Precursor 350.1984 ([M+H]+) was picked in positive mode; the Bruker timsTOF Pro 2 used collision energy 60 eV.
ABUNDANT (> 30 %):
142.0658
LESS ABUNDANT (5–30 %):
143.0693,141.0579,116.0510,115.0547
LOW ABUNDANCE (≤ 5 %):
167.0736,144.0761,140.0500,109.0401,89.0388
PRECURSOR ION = C20H24N5O+
FORMULA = C20H23N5O
GROUPS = amide, tertiary amine, benzene ring, pyridine, piperidine, pyrazole
SMILES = Cn1cc(C(=O)NC2CCN(Cc3cccc4cccnc34)CC2)cn1
